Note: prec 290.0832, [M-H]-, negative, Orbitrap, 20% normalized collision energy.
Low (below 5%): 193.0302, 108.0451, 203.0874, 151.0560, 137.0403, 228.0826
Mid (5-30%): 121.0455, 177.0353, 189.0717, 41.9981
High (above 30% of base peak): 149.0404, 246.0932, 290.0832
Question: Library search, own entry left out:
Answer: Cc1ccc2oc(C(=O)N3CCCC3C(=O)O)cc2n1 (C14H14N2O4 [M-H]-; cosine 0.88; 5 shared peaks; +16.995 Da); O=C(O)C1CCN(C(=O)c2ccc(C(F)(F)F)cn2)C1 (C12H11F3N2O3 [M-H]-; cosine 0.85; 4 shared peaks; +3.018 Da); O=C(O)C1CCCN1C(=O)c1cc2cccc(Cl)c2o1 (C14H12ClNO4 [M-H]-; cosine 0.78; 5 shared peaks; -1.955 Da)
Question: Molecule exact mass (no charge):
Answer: 291.0907
Question: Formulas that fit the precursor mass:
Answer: C15H14FNO4 (-0.7 ppm), C7H18FN3O6S (+1.5 ppm), C10H14F5NO3 (+3.8 ppm), C16H15F2NS (+3.9 ppm), C9H18N5O2PS (-4.8 ppm); 19 CHNOPSFCl formulas within 5 ppm
Question: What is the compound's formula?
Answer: C15H14FNO4
Question: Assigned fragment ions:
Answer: 246.0932 C14H13FNO2-, 177.0353 C10H6FO2-, 149.0404 C9H6FO-, 121.0455 C8H6F-, 41.9981 CNO-
Question: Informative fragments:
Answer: 41.9981 = cyanate
Question: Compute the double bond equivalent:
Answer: 9
Question: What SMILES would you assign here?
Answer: Cc1c(C(=O)N2CCCC2C(=O)O)oc2c(F)cccc12
